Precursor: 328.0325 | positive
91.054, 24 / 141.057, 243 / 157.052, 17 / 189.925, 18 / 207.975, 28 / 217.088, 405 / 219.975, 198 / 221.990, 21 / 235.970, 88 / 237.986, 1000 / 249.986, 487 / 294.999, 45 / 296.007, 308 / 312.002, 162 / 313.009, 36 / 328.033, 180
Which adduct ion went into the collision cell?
[M+H]+
State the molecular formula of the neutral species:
C17H14BrNO
Neutral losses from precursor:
CH4O (methanol) to 296.007; C6H6 (benzene) to 249.986
Identify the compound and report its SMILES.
COc1nc2cc(Br)ccc2cc1Cc1ccccc1
Instrument:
Orbitrap ID-X
CE:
NCE 45%
